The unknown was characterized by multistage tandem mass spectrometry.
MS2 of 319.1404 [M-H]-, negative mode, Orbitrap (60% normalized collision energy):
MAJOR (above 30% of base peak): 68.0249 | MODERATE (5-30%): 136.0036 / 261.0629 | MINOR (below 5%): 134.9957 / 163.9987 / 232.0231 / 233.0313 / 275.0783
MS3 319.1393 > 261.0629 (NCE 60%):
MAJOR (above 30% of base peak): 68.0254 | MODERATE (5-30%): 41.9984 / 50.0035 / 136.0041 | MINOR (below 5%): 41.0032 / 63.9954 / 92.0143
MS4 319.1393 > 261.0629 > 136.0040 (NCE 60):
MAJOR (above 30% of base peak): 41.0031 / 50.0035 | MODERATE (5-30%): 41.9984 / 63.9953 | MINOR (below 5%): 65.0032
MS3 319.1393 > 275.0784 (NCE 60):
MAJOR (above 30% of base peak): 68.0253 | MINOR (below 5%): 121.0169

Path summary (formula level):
C15H19N4O4- -(C4H10)-> C11H9N4O4-
C15H19N4O4- -(C3H8)-> C12H11N4O4-
What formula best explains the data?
C15H20N4O4
SMILES:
CCOc1cc(C(=O)Nn2cnnc2)cc(OCC)c1OCC
